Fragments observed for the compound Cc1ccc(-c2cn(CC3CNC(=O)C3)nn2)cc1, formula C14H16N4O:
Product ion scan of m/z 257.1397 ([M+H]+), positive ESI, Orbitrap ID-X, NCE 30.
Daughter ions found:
55.0178;24 [C3H3O+] 55.0542;42 [C4H7+]
70.0650;19 [C4H8N+] 96.0442;13 [C5H6NO+]
98.0599;62 [C5H8NO+] 99.0677;9 [C5H9NO+]
105.0697;100 131.0728;21
144.0807;19 145.1010;8
146.0963;67 160.0868;69 [C9H10N3+]
172.1120;29 184.1121;8
212.1069;10 229.1335;12
257.1395;47 [C14H17N4O+]
